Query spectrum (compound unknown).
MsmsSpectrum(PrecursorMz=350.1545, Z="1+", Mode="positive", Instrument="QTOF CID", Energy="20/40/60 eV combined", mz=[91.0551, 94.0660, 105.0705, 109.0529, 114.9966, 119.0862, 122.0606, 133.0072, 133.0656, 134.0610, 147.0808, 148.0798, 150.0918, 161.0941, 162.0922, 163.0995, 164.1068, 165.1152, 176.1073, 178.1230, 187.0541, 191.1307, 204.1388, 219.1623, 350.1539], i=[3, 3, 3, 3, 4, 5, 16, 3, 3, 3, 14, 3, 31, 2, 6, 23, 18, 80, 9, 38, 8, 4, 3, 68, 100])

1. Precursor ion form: [M+H]+
2. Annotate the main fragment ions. 165.1152 C10H15NO+; 163.0995 C10H13NO+; 150.0918 C9H12NO+
3. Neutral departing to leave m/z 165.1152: C7H9N2O2S
4. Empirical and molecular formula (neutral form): C17H23N3O3S
5. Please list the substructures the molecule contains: phenol; aniline nitrogen; sulfonamide; benzene ring; pyrazole
6. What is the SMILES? CC(C)(C)c1cccc(NS(=O)(=O)c2cnn(C3CCC3)c2)c1O
